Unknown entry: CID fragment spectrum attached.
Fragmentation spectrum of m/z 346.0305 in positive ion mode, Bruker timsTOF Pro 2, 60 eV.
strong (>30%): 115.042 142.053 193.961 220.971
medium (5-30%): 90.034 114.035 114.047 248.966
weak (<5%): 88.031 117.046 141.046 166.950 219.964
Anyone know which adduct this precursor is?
[M+H]+
Computed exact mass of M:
345.0225
Assign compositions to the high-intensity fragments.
248.966 C10H6BrN2O+; 220.971 C9H6BrN2+; 142.053 C9H6N2+
Can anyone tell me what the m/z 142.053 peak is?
C9H6N2+
Molecular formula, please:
C14H12BrN5O
RDB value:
11
Structure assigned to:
4-(4-bromo-1H-pyrazol-1-yl)-N-(1-methyl-1H-pyrazol-4-yl)benzamide
Can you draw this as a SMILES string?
Cn1cc(NC(=O)c2ccc(-n3cc(Br)cn3)cc2)cn1
